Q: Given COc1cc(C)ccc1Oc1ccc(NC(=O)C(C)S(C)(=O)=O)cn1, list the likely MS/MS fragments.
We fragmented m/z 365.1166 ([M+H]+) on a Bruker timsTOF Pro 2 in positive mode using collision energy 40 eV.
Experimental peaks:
- 138.0681,100 (C8H10O2+)
- 285.1237,66 (C16H17N2O3+)
- 122.0731,61 (C8H10O+)
- 121.0765,33 (C7H9N2+)
- 149.0716,29 (C8H9N2O+)
- 230.1055,25
- 123.0445,23 (C7H7O2+)
CCS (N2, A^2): 190.1
